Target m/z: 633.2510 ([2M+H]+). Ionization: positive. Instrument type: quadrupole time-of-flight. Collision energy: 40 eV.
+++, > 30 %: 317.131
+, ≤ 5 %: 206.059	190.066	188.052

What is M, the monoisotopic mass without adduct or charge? 316.1223
What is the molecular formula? C17H17FN2O3
Functional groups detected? carboxylic acid; amide; benzene ring; pyridine; piperidine; aryl fluoride
Proposed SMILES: c1(C(=O)N2CCCC(C(=O)O)C2)cc2ccc(F)cc2nc1C
